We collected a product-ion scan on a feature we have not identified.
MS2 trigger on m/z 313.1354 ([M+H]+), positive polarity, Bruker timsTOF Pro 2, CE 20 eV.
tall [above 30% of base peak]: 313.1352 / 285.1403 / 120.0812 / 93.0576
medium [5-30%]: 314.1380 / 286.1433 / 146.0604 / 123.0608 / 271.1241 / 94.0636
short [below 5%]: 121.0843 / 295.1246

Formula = C18H17FN2O2
Smiles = O=C1CC(Nc2ccccc2)C(=O)N1CCc1ccccc1F
